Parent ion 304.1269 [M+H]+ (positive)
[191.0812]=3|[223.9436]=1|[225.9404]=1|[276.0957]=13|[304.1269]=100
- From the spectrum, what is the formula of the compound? C13H16F3N3O2
- Give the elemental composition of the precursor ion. C13H17F3N3O2+
- Major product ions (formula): 276.0957 C11H13F3N3O2+
- Determine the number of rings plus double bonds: 6
- Proposed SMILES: CN(CC(F)(F)F)C(=O)Cn1cnc(C2CCC2)cc1=O
- MS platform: Orbitrap ID-X
- CE: 20% (normalized)
